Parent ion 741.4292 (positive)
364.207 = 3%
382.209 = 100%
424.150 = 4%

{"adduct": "[2M+Na]+", "neutral_mass": "359.2209", "formula": "C20H29N3O3", "fragments": "382.209 C20H29N3NaO3+", "instrument": "Bruker timsTOF Pro 2", "collision_energy": "60 eV", "ccs": "265.7"}
